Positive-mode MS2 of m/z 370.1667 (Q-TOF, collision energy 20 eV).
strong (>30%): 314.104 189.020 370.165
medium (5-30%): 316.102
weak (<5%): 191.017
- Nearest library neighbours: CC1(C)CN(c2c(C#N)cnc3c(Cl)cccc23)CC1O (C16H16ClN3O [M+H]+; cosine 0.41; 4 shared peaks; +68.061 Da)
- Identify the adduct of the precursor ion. [M+Na]+
- What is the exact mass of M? 347.1766
- Provide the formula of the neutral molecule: C16H29NO5S
- Determine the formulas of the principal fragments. 314.104 C12H21NNaO5S+
- Compound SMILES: CC1CCCC(C(=O)OC(C)(C)C)N1C(=O)CS(=O)(=O)C(C)C
